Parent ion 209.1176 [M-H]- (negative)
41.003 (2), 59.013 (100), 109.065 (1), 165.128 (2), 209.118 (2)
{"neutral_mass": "210.1256", "formula": "C12H18O3", "precursor_ion": "C12H17O3-", "fragments": "59.013 C2H3O2-", "diagnostic_ions": "59.013 = acetate or sugar cross-ring ion", "class": "Lipids and lipid-like molecules > Fatty Acyls", "np_class": "Fatty acids; Octadecanoids", "groups": "carboxylic acid; ketone", "name": "Jasmonic acid", "smiles": "CCC=CCC1C(=O)CCC1CC(=O)O", "reported_from": "Vicia faba, Arabidopsis thaliana, Lasiodiplodia theobromae, among others", "instrument": "Orbitrap ID-X", "collision_energy": "NCE 30%"}
